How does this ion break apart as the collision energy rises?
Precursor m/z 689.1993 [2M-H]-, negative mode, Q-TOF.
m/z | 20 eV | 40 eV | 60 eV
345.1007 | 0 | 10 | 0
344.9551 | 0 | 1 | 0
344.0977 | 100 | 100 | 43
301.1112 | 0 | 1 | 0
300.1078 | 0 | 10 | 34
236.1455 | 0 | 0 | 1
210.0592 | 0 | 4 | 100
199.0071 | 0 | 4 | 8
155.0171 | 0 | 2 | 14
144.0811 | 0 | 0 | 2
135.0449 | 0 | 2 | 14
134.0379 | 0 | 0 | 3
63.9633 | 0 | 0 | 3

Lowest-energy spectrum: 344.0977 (C18H18NO4S-) on top. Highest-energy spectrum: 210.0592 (C10H12NO2S-) on top.
What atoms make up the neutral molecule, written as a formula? C18H19NO4S
Predicted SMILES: c1ccc(CS(=O)(=O)N2Cc3ccccc3C(C)C2)cc1C(=O)O
